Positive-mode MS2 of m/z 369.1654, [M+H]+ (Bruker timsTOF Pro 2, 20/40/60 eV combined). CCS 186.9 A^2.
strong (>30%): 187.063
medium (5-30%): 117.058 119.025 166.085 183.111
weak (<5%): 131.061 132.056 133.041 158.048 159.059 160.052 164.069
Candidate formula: C16H19F3N6O
Which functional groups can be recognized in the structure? tertiary amine; urea; pyridine; pyrrolidine; pyrazole; trifluoromethyl
Resolved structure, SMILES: O=C(NCC1CCN(CC(F)(F)F)C1)Nc1ccc(-n2cccn2)nc1
